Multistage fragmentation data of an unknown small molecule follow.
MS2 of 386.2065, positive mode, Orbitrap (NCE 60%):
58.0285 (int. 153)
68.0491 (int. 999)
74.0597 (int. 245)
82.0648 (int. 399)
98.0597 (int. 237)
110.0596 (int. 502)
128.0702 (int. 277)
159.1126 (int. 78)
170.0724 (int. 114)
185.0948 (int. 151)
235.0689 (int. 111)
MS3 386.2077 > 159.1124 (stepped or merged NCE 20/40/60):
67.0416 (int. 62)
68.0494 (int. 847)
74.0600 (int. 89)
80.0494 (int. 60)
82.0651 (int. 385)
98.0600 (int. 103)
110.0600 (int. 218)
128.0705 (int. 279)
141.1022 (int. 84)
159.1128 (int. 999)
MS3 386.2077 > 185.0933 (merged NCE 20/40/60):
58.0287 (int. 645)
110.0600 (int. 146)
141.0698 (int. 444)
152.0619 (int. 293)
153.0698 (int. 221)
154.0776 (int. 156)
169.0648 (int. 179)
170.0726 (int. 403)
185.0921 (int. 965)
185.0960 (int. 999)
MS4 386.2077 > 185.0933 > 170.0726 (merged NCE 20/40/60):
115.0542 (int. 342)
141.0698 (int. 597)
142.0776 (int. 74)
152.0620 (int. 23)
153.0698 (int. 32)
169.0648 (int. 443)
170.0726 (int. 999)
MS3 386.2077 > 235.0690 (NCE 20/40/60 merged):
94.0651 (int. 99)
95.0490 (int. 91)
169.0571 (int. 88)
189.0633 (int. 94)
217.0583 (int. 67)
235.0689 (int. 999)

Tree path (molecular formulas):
C21H28N3O4+ -(C14H13NO2)-> C7H15N2O2+
C21H28N3O4+ -(C13H15NO)-> C8H13N2O3+
ADDUCT: [M+H]+
FORMULA: C21H27N3O4
SMILES: CNC(=O)CC1CN(C(=O)NCCc2ccc(OC)c3ccccc23)CC1O
